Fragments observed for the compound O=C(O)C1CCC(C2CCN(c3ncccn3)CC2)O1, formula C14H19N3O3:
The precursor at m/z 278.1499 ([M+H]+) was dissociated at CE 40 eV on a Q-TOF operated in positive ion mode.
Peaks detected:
strong (>30%): 108.056 [C5H6N3+]
medium (5-30%): 79.030 [C4H3N2+] 122.072 [C6H8N3+] 134.072 [C7H8N3+] 232.145 [C13H18N3O+] 278.151 [C14H20N3O3+]
weak (<5%): 81.046 [C4H5N2+] 87.045 [C4H7O2+] 91.055 [C7H7+] 96.057 [C4H6N3+] 106.041 [C5H4N3+] 160.087 [C9H10N3+] 214.134 [C13H16N3+]
CCS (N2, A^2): 156.7
